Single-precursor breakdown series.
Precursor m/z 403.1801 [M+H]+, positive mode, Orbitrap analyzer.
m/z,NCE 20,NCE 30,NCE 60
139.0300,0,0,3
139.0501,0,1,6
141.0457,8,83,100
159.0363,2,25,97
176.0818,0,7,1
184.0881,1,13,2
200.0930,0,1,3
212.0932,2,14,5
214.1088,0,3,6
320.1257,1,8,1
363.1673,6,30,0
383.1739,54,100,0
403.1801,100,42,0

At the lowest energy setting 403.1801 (C18H21F2N8O+) is the base peak; at the highest, 141.0457 (C6H6FN2O+) is.
{"fragments": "383.1739 C18H20FN8O+, 363.1673 C18H19N8O+, 212.0932 C11H10N5+, 184.0881 C8H11FN3O+, 159.0363 C6H5F2N2O+, 141.0457 C6H6FN2O+", "formula": "C18H20F2N8O", "smiles": "Cn1cc(C(=O)N2CC3CN(c4ncnc5c4ncn5C)CC3C2)c(C(F)F)n1"}
